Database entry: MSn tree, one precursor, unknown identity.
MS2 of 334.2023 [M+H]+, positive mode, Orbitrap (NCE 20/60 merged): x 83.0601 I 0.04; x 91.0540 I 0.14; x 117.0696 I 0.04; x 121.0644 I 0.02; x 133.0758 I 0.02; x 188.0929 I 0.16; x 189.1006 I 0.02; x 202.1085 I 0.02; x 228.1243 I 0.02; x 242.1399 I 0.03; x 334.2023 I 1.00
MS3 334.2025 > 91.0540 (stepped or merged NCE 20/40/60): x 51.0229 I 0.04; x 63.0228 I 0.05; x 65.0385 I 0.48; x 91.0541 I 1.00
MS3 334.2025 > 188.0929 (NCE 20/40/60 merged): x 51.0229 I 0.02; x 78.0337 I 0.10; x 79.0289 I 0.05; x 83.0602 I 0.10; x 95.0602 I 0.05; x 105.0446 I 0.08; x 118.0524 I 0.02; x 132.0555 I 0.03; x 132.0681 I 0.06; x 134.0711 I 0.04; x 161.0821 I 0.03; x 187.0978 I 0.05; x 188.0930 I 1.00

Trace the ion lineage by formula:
C20H24N5+ -(C13H17N5)-> C7H7+
C20H24N5+ -(C11H14)-> C9H10N5+
1. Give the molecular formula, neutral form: C20H23N5
2. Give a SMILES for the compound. Cc1cnn(-c2cc(N3CCC(Cc4ccccc4)CC3)ncn2)c1
